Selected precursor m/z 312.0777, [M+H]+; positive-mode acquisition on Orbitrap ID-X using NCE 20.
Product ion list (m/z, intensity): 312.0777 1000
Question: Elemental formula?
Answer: C14H12F3N3S
